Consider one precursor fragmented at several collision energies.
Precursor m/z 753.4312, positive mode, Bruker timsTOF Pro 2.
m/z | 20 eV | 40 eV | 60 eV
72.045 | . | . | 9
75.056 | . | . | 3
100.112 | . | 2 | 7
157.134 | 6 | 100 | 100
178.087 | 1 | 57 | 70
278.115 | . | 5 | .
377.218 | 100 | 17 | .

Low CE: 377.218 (C19H29N4O4+) most intense. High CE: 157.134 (C8H17N2O+) most intense.
ADDUCT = [2M+H]+
FRAGMENTS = 377.218 C19H29N4O4+; 178.087 C10H12NO2+; 157.134 C8H17N2O+
FORMULA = C19H28N4O4
NAME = 2-{4-[({[(cyclohexylcarbamoyl)methyl]carbamoyl}amino)methyl]phenoxy}-N-methylacetamide
SMILES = c1cc(CNC(=O)NCC(=O)NC2CCCCC2)ccc1OCC(=O)NC
